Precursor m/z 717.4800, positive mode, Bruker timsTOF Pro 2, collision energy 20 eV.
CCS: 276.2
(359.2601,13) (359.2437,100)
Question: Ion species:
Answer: [2M+H]+
Question: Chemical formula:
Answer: C20H30N4O2
Question: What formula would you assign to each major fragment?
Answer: 359.2437 C20H31N4O2+
